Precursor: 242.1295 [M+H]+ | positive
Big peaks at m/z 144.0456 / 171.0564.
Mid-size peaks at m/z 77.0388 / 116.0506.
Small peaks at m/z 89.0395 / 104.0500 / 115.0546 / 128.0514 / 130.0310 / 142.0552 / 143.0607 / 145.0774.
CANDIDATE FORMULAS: C6H17ClFN7 (+1.8 ppm), C11H16FN3O2 (-1.8 ppm), C14H15N3O (+3.0 ppm), C7H12FN9 (+9.3 ppm); 11 CHNOPSFCl formulas within 10 ppm
FORMULA: C14H15N3O
FRAGMENTS: 171.0564 C10H7N2O+; 145.0774 C9H9N2+; 77.0388 C6H5+
DIAGNOSTIC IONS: 77.0388 = phenyl
SMILES: O=C(NCC1CC1)c1c[nH]nc1-c1ccccc1
INSTRUMENT: Bruker timsTOF Pro 2
COLLISION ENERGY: 40 eV
CCS: 155.3
